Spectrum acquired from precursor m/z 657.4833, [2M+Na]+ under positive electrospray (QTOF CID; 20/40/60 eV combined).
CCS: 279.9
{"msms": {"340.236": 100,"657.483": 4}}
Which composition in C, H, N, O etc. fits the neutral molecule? C19H31N3O
